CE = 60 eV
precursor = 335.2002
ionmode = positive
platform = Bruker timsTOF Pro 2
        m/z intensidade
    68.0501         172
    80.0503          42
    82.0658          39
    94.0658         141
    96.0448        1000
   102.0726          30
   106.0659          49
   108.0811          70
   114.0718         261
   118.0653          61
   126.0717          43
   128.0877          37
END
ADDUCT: [M+H]+
FORMULA: C16H23FN6O
GROUPS: tertiary amine; aniline nitrogen; pyrrolidine; pyrimidine
SMILES: Cc1cc(CN2CC(F)CC2CN(C)Cc2nccc(N)n2)on1
